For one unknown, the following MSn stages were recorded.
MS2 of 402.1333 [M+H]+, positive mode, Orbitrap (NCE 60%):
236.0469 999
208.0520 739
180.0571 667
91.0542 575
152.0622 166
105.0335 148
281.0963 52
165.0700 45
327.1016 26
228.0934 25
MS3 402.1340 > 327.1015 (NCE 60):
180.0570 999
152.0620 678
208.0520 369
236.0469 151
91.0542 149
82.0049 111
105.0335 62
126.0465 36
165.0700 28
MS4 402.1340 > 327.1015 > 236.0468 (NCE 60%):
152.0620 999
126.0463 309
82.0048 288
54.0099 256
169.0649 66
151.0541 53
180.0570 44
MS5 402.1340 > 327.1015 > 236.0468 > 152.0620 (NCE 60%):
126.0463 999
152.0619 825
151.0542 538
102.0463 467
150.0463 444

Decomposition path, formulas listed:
C24H20NO5+ -(C2H5NO2)-> C22H15O3+ -(C7H7)-> C15H8O3+
1. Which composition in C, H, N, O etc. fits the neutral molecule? C24H19NO5
2. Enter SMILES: O=C(O)CNC(=O)c1c(-c2ccccc2)oc2ccc(OCc3ccccc3)cc12
